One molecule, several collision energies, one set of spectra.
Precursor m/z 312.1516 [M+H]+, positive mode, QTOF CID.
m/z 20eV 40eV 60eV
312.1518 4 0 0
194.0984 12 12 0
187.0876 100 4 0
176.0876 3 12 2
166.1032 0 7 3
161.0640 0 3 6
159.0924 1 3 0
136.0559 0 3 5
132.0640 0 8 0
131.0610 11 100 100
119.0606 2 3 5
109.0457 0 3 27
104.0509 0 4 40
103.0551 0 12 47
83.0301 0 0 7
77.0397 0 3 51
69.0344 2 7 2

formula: C18H18FN3O
smiles: Cc1ccc(F)cc1NC(=O)C(C)Cn1ncc2ccccc21
name: N-(5-fluoro-2-methylphenyl)-3-(1H-indazol-1-yl)-2-methylpropanamide
